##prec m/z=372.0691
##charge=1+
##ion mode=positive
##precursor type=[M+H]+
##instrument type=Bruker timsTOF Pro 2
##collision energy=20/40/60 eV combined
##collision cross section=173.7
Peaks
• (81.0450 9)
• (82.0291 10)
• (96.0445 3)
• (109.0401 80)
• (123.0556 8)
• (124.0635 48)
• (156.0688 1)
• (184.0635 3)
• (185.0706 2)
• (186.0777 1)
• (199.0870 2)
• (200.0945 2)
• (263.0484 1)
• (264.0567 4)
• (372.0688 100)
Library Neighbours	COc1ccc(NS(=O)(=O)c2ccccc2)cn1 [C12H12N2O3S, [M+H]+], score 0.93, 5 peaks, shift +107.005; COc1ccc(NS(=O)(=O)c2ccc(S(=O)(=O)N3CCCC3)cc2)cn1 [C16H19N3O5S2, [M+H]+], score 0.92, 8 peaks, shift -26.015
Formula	C14H17N3O5S2
Smiles	COc1ccc(NS(=O)(=O)c2cccc(S(=O)(=O)N(C)C)c2)cn1
